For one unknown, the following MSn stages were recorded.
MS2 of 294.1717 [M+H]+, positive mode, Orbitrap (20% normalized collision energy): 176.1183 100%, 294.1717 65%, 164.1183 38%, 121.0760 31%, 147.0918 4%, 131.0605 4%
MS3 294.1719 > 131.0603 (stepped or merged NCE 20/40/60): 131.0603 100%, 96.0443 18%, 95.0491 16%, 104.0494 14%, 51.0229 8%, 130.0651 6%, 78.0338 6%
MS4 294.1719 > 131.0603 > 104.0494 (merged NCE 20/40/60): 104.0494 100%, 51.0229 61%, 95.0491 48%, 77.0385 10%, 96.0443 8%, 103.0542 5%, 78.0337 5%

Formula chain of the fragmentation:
C17H20N5+ -(C9H13N3)-> C8H7N2+ -(CHN)-> C7H6N+
Provide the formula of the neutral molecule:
C17H19N5
Class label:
Diazinanes / Piperazines
Give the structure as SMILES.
c1ccc(N2CCN(Cc3nc4ccccc4[nH]3)CC2)nc1
